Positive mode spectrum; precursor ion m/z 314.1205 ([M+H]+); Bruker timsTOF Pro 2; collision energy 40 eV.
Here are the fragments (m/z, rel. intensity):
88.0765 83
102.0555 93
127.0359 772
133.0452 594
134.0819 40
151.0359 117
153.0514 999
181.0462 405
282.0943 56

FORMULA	C15H17F2NO4
SMILES	COCCN(CC(=O)O)C(=O)C1CC1c1c(F)cccc1F
